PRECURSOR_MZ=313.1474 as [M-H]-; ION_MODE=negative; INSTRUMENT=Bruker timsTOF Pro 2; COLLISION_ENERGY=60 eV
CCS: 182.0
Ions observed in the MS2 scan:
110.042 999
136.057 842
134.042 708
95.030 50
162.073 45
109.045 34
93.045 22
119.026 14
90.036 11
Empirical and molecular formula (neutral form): C17H19FN4O. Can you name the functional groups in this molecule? aniline nitrogen, urea, benzene ring, pyridine, piperidine, aryl fluoride. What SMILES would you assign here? O=C(Nc1ccncc1)N1CCC(Nc2ccc(F)cc2)CC1.
